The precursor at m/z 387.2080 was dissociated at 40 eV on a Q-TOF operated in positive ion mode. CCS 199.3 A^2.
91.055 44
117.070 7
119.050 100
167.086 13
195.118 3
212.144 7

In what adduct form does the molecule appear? [M+H]+. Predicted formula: C25H26N2O2. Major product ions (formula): 167.086 C13H11+, 119.050 C8H7O+, 91.055 C7H7+. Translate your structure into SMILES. Cc1ccccc1C(=O)NCC(=O)NCCC(c1ccccc1)c1ccccc1. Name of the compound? N-(3,3-diphenylpropyl)-2-[(2-methylphenyl)formamido]acetamide.
